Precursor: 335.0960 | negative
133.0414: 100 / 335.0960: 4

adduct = [M-H]-
candidate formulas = C15H14F2N4O3 (-0.4 ppm), C17H18ClFN2O2 (-2.4 ppm), C10H12N10O4 (-3.0 ppm), C18H16N4OS (-3.6 ppm), C12H18ClFN4O4 (+9.6 ppm); 83 CHNOPSFCl formulas within 10 ppm
formula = C18H16N4OS
smiles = Cc1ccccc1Nc1nc(Cn2ccc(C)c(C#N)c2=O)cs1
name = 4-methyl-1-({2-[(2-methylphenyl)amino]-1,3-thiazol-4-yl}methyl)-2-oxo-1,2-dihydropyridine-3-carbonitrile
instrument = Bruker timsTOF Pro 2
collision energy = 20 eV
ccs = 195.8
